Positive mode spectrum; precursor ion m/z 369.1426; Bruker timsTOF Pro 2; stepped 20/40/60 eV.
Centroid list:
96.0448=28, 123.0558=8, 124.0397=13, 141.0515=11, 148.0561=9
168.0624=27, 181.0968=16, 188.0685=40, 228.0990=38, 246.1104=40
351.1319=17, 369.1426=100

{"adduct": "[M+H]+", "precursor_ion": "C18H20F3N2O3+", "fragments": "246.1104 C12H15F3NO+, 228.0990 C12H13F3N+, 188.0685 C9H9F3N+", "formula": "C18H19F3N2O3", "name": "2-(5-methyl-1,2-oxazol-3-yl)-1-{5-methyl-2-[3-(trifluoromethyl)phenyl]morpholin-4-yl}ethan-1-one", "smiles": "Cc1cc(CC(=O)N2CC(c3cccc(C(F)(F)F)c3)OCC2C)no1"}
